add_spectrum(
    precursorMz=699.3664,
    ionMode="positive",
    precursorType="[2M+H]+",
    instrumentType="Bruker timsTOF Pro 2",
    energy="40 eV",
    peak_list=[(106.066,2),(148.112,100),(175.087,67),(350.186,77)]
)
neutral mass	349.1790
formula	C21H23N3O2
fragments	350.186 C21H24N3O2+, 175.087 C10H11N2O+, 148.112 C10H14N+
smiles	CC1CCc2ccccc2N1C(=O)CNc1ccc2c(c1)C(=O)NCC2
